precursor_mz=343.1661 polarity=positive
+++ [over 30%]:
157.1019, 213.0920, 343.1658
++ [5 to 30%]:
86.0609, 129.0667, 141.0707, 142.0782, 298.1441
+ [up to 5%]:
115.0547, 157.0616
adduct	[M+H]+
candidate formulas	C19H22N2O4 (+2.5 ppm), C13H24F2N2O6 (-4.1 ppm), C14H31ClN2OS2 (+6.4 ppm); 56 CHNOPSFCl formulas within 10 ppm
formula	C19H22N2O4
groups	amide, benzene ring, morpholine, furan
smiles	CC(C)c1cccc(-c2ccc(C(=O)N3CCOC(C(N)=O)C3)o2)c1
instrument	Bruker timsTOF Pro 2
collision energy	stepped 20/40/60 eV
ccs	187.2
